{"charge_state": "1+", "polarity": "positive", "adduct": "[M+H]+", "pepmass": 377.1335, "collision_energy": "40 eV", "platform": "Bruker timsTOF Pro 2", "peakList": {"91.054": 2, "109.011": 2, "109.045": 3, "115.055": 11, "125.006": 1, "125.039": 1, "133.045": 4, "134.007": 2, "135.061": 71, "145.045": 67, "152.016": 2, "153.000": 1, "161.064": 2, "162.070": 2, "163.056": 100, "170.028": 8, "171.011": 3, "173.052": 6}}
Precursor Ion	C19H22FN2O3S+
Fragments	170.028 C7H8NO2S+, 163.056 C10H8FO+, 145.045 C10H6F+, 135.061 C9H8F+, 133.045 C9H6F+, 115.055 C9H7+, 109.045 C7H6F+
Formula	C19H21FN2O3S
Rdbe	10
Groups	amide; sulfonamide; benzene ring; aryl fluoride
Smiles	S(=O)(=O)(c1ccccc1CNC(=O)C1CC1c1ccccc1F)N(C)C
